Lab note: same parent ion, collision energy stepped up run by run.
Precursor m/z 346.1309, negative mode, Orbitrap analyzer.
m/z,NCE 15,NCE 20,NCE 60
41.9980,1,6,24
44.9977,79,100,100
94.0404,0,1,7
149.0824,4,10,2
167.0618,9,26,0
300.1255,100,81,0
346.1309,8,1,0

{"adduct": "[M+HCOO]-", "fragments": "300.1255 C15H15FN5O-; 41.9980 CNO-", "formula": "C15H16FN5O", "smiles": "O=C(NCc1ccc(F)cc1)NC1CN(c2cnccn2)C1"}
